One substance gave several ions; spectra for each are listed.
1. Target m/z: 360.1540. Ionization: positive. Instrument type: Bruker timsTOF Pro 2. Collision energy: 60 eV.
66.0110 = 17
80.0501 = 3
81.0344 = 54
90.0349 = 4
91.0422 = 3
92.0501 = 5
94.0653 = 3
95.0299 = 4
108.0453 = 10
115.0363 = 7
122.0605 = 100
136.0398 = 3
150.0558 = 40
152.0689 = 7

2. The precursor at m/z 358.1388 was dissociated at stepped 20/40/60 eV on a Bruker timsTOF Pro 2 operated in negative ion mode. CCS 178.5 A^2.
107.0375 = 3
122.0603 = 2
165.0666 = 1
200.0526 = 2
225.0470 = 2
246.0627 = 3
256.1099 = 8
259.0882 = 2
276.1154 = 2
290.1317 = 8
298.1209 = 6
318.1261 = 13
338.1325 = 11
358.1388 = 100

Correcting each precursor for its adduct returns 359.1467 from 360.1540 as [M+H]+, 359.1461 from 358.1388 as [M-H]-.
formula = C16H20F3N3O3
fragments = from the [M+H]+ precursor, 152.0689 C6H9F3N+, 122.0605 C7H8NO+
smiles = COc1cc(C(=O)N2CC(NC(C)=O)CCC2C(F)(F)F)cc(C)n1
